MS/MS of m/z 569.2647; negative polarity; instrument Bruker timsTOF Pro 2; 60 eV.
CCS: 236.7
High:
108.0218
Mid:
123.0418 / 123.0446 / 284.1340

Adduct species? [2M-H]-. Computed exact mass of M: 285.1365. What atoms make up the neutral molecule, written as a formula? C17H19NO3. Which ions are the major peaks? 123.0446 C7H7O2-, 108.0218 C6H4O2-. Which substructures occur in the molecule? amide, phenol, benzene ring. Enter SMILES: c1cccc(CCCNC(=O)COc2ccc(O)cc2)c1.
